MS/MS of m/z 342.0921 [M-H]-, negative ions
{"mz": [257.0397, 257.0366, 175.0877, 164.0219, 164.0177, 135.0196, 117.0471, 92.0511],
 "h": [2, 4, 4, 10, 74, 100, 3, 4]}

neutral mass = 343.0991
formula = C17H17N3O3S
fragments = 164.0177 C8H6NOS-, 135.0196 C6H3N2O2-, 117.0471 C7H5N2-, 92.0511 C6H6N-
smiles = CCCn1cc(NC(=O)c2csc(-c3ccc(C)o3)n2)ccc1=O
instrument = Bruker timsTOF Pro 2
collision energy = 40 eV
ccs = 194.7
